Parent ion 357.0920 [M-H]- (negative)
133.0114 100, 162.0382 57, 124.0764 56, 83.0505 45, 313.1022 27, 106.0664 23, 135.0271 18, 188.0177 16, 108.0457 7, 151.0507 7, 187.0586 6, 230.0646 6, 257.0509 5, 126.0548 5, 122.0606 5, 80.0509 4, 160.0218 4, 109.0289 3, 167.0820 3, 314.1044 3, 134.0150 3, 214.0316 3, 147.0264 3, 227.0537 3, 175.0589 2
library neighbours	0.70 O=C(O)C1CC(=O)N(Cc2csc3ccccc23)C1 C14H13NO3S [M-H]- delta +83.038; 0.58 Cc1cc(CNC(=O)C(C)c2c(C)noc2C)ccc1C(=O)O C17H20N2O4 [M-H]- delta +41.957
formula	C18H18N2O4S
fragments	162.0382 C9H8NS-, 133.0114 C8H5S-, 124.0764 C7H10NO-
smiles	Cc1noc(C)c1C(C)C(=O)NCc1c(C(=O)O)sc2ccccc12
instrument	Bruker timsTOF Pro 2
collision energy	40 eV
ccs	186.1
